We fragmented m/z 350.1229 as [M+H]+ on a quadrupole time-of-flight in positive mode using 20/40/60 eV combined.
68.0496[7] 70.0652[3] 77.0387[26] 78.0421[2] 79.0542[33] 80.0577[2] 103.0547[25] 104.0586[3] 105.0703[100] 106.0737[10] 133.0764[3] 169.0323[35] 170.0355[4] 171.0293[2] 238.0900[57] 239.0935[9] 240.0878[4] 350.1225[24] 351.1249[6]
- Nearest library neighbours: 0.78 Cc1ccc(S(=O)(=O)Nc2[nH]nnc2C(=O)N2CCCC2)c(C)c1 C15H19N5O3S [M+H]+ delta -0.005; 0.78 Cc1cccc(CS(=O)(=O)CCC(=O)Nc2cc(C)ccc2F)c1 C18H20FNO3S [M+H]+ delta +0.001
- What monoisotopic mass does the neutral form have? 349.1148
- Formula: C18H20FNO3S
- Top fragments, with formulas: 238.0900 C12H16NO2S+, 169.0323 C8H9O2S+, 105.0703 C8H9+, 103.0547 C8H7+, 79.0542 C6H7+, 77.0387 C6H5+, 70.0652 C4H8N+, 68.0496 C4H6N+
- SMILES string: CCc1cccc(S(=O)(=O)N2CCC(Oc3ccccc3F)C2)c1
